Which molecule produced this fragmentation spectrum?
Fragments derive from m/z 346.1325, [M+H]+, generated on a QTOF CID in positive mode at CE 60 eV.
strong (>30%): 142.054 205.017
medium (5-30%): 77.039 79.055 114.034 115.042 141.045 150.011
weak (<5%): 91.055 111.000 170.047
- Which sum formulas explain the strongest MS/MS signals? 205.017 C10H6ClN2O+, 141.045 C9H5N2+, 115.042 C8H5N+, 79.055 C6H7+, 77.039 C6H5+
- Which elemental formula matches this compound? C18H20ClN3O2
- What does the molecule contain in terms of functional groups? amide; alcohol; benzene ring; pyrrolidine; pyrazole; aryl chloride
- Name: 1-[1-(4-chlorophenyl)-1H-pyrazole-3-carbonyl]-1-azaspiro[4.4]nonan-4-ol
- Candidate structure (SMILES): O=C(c1ccn(-c2ccc(Cl)cc2)n1)N1CCC(O)C12CCCC2
